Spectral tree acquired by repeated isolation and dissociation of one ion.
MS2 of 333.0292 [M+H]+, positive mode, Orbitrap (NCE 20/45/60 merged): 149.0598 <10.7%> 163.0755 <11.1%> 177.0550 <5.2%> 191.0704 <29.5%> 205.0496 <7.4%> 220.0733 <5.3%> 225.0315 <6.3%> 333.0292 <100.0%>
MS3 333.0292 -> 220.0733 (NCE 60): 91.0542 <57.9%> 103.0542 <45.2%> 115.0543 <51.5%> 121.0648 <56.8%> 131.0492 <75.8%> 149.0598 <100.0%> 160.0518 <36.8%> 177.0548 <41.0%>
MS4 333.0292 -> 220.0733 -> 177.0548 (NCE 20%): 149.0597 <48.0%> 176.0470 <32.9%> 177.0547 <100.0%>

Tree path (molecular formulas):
C14H15Cl2O5+ -(C2H3Cl2O)-> C12H12O4+ -(C2H3O)-> C10H9O3+
Q: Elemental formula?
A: C14H14Cl2O5
Q: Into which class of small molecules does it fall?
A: Isocoumarins and derivatives
Q: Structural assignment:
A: COc1cc(OC)c2c(=O)oc(CC(O)C(Cl)Cl)cc2c1
Q: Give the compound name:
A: 3-(3,3-dichloro-2-hydroxypropyl)-6,8-dimethoxyisochromen-1-one
Q: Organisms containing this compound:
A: Hamigera fusca
